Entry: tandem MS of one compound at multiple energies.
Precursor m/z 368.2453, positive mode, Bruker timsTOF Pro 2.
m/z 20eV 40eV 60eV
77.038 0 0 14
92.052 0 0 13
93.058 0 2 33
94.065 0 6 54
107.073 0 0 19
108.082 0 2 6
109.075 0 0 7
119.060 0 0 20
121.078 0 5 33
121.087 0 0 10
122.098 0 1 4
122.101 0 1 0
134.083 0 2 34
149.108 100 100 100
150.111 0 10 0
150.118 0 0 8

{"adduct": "[M+H]+", "fragments": "149.108 C9H13N2+; 134.083 C8H10N2+; 121.078 C7H9N2+; 119.060 C7H7N2+; 107.073 C7H9N+; 94.065 C6H8N+; 93.058 C6H7N+; 92.052 C6H6N+", "formula": "C21H29N5O", "smiles": "CCN(C)c1ccc(CN2CCC(C(=O)Nc3ccc(C)cn3)CC2)cn1"}
